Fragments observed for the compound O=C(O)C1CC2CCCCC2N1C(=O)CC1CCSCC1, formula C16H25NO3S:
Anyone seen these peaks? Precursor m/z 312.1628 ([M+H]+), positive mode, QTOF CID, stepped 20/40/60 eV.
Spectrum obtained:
74.0243 2
79.0551 2
81.0706 7
99.0272 48
115.0585 49
124.1131 22
143.0534 100
170.1183 55
312.1634 11
